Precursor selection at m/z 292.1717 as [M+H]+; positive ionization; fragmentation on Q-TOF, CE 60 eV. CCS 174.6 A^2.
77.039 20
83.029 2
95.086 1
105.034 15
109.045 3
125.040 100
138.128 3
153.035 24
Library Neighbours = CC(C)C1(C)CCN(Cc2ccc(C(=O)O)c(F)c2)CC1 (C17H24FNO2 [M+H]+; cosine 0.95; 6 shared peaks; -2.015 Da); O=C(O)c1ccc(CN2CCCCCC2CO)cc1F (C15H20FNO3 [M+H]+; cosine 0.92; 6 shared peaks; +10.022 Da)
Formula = C17H22FNO2
Groups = carboxylic acid; tertiary amine; benzene ring; pyrrolidine; aryl fluoride
Smiles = O=C(O)c1ccc(CN2CCC3(CCCCC3)C2)cc1F
